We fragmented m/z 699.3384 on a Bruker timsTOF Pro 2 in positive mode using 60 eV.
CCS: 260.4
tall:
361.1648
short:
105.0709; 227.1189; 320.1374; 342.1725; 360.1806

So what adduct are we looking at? [2M+Na]+. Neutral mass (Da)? 338.1743. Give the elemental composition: C19H22N4O2. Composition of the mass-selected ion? C38H44N8NaO4+. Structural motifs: amide, aniline nitrogen, nitrile, benzene ring, piperidine. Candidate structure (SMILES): Cc1noc(C)c1CC(=O)NC1CCCN(c2ccccc2C#N)C1.
